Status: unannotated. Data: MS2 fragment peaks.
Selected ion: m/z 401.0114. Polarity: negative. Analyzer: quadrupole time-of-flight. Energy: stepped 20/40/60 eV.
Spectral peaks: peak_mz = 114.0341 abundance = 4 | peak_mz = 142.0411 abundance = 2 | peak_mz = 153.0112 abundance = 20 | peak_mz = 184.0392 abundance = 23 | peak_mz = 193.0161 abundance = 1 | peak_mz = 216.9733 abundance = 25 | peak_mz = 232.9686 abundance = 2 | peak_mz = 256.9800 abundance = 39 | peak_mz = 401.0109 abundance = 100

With [M-H]- as the ion type, we get M = 401.0114 + 1.0073 = 402.0187.
The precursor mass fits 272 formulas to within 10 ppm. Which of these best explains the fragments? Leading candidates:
C13H16ClFO9S -0.2 ppm, 100%
C17H11ClN4O4S -0.7 ppm, 100%
C13H10N2O13 +1.0 ppm, 100%
C17H17Cl2O5P -1.0 ppm, 100%
C14H14N2O8S2 -1.2 ppm, 100%
C13H10N2O13 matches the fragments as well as C17H11ClN4O4S; still, the formula is C17H11ClN4O4S (-0.7 ppm, RDBE 14).
Interpretation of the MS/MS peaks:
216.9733 C8H6ClO3S-, loss of C9H4N4O
153.0112 C8H6ClO-, loss of C9H4N4O3S
The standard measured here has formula C17H11ClN4O4S and structure N#Cc1cccc(-c2nnc(NS(=O)(=O)c3cc(Cl)cc4c3OCC4)o2)c1.
